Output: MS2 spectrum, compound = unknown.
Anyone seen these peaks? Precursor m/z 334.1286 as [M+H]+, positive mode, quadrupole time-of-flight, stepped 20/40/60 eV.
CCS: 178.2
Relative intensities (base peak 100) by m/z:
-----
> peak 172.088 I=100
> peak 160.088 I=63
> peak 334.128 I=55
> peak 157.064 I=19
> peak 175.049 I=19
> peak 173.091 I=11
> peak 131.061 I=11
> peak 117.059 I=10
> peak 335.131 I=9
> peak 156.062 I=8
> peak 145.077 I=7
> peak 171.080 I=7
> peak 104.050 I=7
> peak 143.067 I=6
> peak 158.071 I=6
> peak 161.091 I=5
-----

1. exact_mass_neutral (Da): 333.1201
2. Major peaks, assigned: 175.049 C7H6F3N2+; 172.088 C10H10N3+; 171.080 C10H9N3+; 160.088 C9H10N3+; 157.064 C9H7N3+
3. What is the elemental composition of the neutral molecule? C16H14F3N5
4. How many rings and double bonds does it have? 11
5. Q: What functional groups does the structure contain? aniline nitrogen, pyridine, pyrazole, trifluoromethyl
6. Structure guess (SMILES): Cn1cc(CNc2cc(C(F)(F)F)ccn2)c(-c2ccncc2)n1
